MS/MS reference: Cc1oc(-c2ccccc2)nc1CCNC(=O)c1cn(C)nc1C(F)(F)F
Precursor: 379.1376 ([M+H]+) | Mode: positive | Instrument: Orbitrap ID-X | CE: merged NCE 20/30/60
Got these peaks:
186.0913	100	C12H12NO+
177.0270	64	C6H4F3N2O+
83.0489	39
379.1371	23	C18H18F3N4O2+
55.0540	16
43.0178	5	C2H3O+
104.0493	5
105.0333	3
276.0958	2
